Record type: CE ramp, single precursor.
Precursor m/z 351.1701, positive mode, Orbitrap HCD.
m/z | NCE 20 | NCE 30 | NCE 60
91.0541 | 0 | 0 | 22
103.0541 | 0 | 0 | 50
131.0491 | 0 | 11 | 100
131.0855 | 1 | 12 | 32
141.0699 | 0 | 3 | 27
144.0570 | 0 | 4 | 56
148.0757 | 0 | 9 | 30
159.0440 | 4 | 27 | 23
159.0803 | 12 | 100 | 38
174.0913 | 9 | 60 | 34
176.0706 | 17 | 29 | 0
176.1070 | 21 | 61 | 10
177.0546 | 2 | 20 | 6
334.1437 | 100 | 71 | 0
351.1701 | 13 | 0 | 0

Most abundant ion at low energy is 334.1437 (C21H20NO3+); at high energy it is 131.0491 (C9H7O+).
{"adduct": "[M+H]+", "fragments": "334.1437 C21H20NO3+; 176.1070 C11H14NO+; 176.0706 C10H10NO2+; 174.0913 C11H12NO+; 159.0803 C11H11O+; 159.0440 C10H7O2+; 148.0757 C9H10NO+; 144.0570 C10H8O+", "formula": "C21H22N2O3", "smiles": "NC(=O)c1ccccc1CCC(=O)N1Cc2ccc(O)cc2C2(CC2)C1"}
